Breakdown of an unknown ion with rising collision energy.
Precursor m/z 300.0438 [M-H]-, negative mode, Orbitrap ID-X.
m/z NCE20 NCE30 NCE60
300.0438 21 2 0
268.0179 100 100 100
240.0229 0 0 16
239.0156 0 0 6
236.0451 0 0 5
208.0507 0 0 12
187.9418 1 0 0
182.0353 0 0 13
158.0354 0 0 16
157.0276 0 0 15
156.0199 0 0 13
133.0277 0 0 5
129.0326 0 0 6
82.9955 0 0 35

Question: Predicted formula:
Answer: C14H11N3O3S
Question: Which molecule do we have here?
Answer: nocodazole
Question: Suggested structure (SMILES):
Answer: COC(=O)Nc1nc2ccc(C(=O)c3cccs3)cc2[nH]1
